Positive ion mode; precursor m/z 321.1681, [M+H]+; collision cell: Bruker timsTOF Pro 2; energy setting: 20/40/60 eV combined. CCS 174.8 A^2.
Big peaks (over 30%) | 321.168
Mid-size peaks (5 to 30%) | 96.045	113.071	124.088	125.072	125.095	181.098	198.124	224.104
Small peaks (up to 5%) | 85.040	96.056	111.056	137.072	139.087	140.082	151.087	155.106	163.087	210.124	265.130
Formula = C14H20N6O3
Smiles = CCn1cc(OC2COCC2NC(=O)c2cnnn2CC)cn1
